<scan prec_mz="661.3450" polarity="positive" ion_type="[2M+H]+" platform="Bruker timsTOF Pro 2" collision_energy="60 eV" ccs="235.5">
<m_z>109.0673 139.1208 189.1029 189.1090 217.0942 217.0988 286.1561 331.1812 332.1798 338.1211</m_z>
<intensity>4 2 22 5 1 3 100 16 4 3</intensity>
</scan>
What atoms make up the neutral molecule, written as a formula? C17H22N4O3. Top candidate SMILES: NC(=O)C1CCCN1Cc1cccc(NC(=O)C2CCC(=O)N2)c1.
